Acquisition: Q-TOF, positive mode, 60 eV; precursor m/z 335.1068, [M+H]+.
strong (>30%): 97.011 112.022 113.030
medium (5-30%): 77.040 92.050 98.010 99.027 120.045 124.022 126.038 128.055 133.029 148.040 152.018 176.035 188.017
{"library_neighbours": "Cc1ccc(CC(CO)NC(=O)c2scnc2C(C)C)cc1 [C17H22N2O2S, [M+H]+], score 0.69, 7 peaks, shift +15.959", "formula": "C16H18N2O4S", "smiles": "COCc1cc(NC(=O)c2scnc2C(C)C)cc(C(=O)O)c1", "name": "3-(methoxymethyl)-5-[4-(propan-2-yl)-1,3-thiazole-5-amido]benzoic acid"}
